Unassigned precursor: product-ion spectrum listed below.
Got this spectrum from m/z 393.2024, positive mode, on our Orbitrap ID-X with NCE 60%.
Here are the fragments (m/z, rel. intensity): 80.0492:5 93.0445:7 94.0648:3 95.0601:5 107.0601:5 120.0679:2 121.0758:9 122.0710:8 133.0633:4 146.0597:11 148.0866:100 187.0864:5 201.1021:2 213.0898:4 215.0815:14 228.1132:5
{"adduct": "[M+H]+", "neutral_mass": "392.1961", "precursor_ion": "C21H25N6O2+", "fragments": "215.0815 C12H11N2O2+; 148.0866 C8H10N3+; 122.0710 C6H8N3+; 121.0758 C7H9N2+; 107.0601 C6H7N2+; 95.0601 C5H7N2+; 93.0445 C5H5N2+; 80.0492 C5H6N+", "formula": "C21H24N6O2", "rdbe": "13", "groups": "amide; methoxy; aniline nitrogen; benzene ring; pyrazole", "smiles": "COc1cccc(-c2cc(C(=O)N(C)C3CN(c4ccc(C)nn4)C3)n(C)n2)c1"}
